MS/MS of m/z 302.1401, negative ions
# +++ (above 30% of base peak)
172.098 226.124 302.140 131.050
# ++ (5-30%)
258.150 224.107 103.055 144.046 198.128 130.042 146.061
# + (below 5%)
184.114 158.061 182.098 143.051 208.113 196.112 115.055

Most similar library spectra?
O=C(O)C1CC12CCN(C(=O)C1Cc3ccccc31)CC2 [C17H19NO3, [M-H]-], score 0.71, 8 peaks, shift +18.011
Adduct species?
[M-H]-
Molecular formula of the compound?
C17H21NO4
Connectivity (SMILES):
COCC1(C(=O)O)CCCN(C(=O)C2Cc3ccccc32)C1
State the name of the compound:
1-{bicyclo[4.2.0]octa-1,3,5-triene-7-carbonyl}-3-(methoxymethyl)piperidine-3-carboxylic acid
MS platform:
Bruker timsTOF Pro 2
CE:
20/40/60 eV combined
Collision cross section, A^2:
187.6
